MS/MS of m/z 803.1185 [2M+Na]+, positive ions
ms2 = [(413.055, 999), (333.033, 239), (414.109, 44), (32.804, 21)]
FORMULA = C15H19ClN2O6S
INSTRUMENT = Bruker timsTOF Pro 2
COLLISION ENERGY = 60 eV
CCS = 268.6
